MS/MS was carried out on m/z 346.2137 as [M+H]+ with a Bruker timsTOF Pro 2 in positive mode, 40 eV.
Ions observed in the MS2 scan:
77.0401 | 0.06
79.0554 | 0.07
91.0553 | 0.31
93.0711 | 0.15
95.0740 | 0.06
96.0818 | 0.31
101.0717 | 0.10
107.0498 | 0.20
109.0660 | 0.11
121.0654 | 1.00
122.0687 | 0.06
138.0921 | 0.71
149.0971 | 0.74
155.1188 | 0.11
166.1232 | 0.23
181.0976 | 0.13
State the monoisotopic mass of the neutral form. 345.2052
Formula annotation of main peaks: 149.0971 C10H13O+; 138.0921 C8H12NO+; 121.0654 C8H9O+
What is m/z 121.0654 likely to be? C8H9O+
Which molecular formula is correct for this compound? C19H27N3O3
Q: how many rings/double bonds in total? 8
Which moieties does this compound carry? urea; benzene ring
Suggested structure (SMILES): Cc1ccc(OCC(C)NC(=O)NC(C)Cc2c(C)noc2C)cc1
